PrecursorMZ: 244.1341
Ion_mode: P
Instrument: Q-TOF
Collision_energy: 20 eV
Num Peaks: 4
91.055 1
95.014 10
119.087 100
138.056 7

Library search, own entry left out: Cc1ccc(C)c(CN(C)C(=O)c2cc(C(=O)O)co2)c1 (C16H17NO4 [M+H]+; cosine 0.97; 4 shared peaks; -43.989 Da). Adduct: [M+H]+. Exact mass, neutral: 243.1259. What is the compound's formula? C15H17NO2. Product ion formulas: 138.056 C7H8NO2+, 119.087 C9H11+, 95.014 C5H3O2+. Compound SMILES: Cc1ccc(CN(C)C(=O)c2ccco2)c(C)c1.
